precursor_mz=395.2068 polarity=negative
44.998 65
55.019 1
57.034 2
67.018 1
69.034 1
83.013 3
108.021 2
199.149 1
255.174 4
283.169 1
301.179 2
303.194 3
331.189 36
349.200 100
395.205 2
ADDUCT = [M+HCOO]-
NEUTRAL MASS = 350.2093
CANDIDATE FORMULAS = C15H31ClN4O3 (+0.4 ppm), C14H31N4O4P (+0.9 ppm), C20H30O5 (-2.1 ppm), C16H26F4N4 (-2.2 ppm), C13H27FN6O4 (+2.3 ppm); 12 CHNOPSFCl formulas within 5 ppm
FORMULA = C20H30O5
FRAGMENTS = 349.200 C20H29O5-; 331.189 C20H27O4-; 255.174 C18H23O-; 83.013 C4H3O2-; 44.998 CHO2-
NEUTRAL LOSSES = CH2O2 (formic acid from the adduct) to 349.200
NP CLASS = Terpenoids / Diterpenoids
SMILES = C=C1CCC2C(C)(CO)C(O)CCC2(C)C1CC(O)C1=CCOC1=O
MAIN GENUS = Andrographis
INSTRUMENT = Orbitrap ID-X
COLLISION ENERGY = merged NCE 15/20/60
